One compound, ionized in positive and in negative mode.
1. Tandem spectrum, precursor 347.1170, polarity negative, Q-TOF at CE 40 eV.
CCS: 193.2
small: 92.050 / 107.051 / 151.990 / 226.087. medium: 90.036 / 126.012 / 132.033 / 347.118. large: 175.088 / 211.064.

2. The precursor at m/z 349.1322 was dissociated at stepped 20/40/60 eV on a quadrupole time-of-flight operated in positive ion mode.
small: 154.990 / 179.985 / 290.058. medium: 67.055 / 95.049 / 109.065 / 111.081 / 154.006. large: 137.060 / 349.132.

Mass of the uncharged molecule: 348.1243 from 347.1170 as [M-H]-; 348.1249 from 349.1322 as [M+H]+.
Which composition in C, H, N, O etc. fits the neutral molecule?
C18H21ClN2O3
Propose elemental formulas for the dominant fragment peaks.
from the [M+H]+ precursor, 137.060 C8H9O2+; 111.081 C7H11O+; 109.065 C7H9O+; 95.049 C6H7O+; 67.055 C5H7+
Suggested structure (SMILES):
CCCNC(=O)c1ccc(NC(=O)c2c(C)oc(C)c2C)cc1Cl
